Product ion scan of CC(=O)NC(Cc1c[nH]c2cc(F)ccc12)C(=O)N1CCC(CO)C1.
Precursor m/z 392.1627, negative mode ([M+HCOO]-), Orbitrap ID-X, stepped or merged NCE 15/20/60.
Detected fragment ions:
TALL (above 30% of base peak) | 115.0508 [C4H7N2O2-], 346.1570 [C18H21FN3O3-]
MEDIUM (5-30%) | 73.0402, 97.0403 [C4H5N2O-], 98.0242 [C4H4NO2-], 100.0399 [C4H6NO2-], 127.0872 [C6H11N2O-], 199.1083 [C9H15N2O3-]
SHORT (below 5%) | 41.9981 [CNO-], 44.9977
